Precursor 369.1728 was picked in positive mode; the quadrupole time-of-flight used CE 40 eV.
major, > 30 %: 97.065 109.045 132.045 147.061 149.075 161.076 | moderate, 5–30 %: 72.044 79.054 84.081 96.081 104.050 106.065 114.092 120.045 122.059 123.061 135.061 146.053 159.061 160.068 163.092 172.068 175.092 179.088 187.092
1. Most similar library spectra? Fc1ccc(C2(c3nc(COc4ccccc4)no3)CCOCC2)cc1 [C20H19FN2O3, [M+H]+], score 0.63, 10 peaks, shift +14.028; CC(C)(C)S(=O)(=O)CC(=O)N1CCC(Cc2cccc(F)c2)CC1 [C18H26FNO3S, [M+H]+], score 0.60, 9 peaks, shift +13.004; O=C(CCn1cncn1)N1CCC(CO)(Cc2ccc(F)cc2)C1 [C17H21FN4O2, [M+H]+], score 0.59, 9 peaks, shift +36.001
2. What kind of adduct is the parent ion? [M+H]+
3. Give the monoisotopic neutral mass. 368.1649
4. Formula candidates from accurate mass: C17H22F2N4O3 (-1.3 ppm), C20H21FN4O2 (+1.8 ppm), C16H17FN10 (+9.1 ppm); 72 CHNOPSFCl formulas within 10 ppm
5. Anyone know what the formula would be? C20H21FN4O2
6. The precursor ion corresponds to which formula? C20H22FN4O2+
7. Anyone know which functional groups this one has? amide, benzene ring, aryl fluoride
8. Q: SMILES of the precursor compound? O=C(Cn1nnc2ccccc21)NCC1(c2cccc(F)c2)CCOCC1
